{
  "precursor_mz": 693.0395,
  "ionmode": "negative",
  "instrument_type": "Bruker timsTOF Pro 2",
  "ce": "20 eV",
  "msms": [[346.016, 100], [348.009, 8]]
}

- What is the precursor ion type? [2M-H]-
- Determine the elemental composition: C13H14ClNO6S
- Which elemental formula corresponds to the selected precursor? C26H27Cl2N2O12S2-
